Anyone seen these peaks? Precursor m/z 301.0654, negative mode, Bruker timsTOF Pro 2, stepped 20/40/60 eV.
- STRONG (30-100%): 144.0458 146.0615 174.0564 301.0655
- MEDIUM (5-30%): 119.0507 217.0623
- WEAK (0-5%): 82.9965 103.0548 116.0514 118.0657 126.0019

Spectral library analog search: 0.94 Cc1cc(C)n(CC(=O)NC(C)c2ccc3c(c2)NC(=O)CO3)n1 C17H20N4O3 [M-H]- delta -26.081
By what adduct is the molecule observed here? [M-H]-
Neutral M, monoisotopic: 302.0725
What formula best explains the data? C15H14N2O3S
Composition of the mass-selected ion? C15H13N2O3S-
Connectivity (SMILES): CC(NC(=O)c1cccs1)c1ccc2c(c1)NC(=O)CO2
